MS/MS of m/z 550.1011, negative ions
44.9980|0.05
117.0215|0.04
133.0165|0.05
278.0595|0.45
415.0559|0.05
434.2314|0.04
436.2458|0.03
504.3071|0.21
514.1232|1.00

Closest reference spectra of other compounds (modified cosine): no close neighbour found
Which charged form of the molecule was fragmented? [M+Cl]-
Which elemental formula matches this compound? C25H23F2N3O5S
Precursor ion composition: C25H23ClF2N3O5S-
What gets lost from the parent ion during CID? ClH (hydrogen chloride) to 514.1232
Which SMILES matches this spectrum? CC(C)(C)NC(=O)NS(=O)(=O)c1cc(C#N)ccc1Oc1cccc(-c2ccc(OC(F)F)cc2)c1
Which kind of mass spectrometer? Orbitrap ID-X
Energy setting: NCE 15/20/60 merged
